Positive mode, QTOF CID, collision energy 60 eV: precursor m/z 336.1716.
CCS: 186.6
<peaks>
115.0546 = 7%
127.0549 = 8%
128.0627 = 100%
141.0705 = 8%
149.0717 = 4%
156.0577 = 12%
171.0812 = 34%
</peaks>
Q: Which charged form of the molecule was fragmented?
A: [M+H]+
Q: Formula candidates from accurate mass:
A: C20H21N3O2 (+2.8 ppm), C13H18FN9O (+7.4 ppm), C13H26N3O5P (+9.9 ppm); 36 CHNOPSFCl formulas within 10 ppm
Q: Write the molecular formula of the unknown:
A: C20H21N3O2
Q: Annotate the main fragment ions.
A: 171.0812 C12H11O+, 128.0627 C10H8+, 127.0549 C10H7+
Q: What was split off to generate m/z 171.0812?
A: C8H11N3O
Q: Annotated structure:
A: COc1cc(CNC(=O)c2cc3n(n2)CCCC3)cc2ccccc12
